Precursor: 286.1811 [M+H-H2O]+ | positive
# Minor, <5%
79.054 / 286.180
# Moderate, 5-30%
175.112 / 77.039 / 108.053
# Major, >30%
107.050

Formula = C18H25NO3
Fragments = 175.112 C12H15O+; 107.050 C7H7O+; 77.039 C6H5+
Diagnostic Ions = 107.050 = hydroxybenzyl, 77.039 = phenyl
Smiles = C1CC1C(C)(O)C(=O)NCc1ccc(OC2CCCC2)cc1
Instrument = Bruker timsTOF Pro 2
Collision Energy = stepped 20/40/60 eV
Ccs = 180.7
